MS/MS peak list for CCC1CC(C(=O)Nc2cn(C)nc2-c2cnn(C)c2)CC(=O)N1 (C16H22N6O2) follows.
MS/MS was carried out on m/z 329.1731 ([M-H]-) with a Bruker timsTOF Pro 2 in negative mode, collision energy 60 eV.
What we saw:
strong (>30%): 146.047 / 120.044 / 119.036
medium (5-30%): 135.067 / 92.026 / 161.071 / 106.041 / 90.009 / 160.065 / 228.090 / 147.031 / 145.052 / 176.094 / 133.052 / 198.042 / 187.063 / 124.076 / 145.041 / 105.046 / 272.117
CCS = 182.0
